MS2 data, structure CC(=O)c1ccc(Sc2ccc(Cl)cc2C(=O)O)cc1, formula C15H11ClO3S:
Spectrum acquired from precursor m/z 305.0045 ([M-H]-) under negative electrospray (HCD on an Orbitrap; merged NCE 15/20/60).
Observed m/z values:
	261.0136 : 1000
	258.9981 : 26
	217.9950 : 23
	151.0211 : 262
	142.9717 : 53
	135.0443 : 74
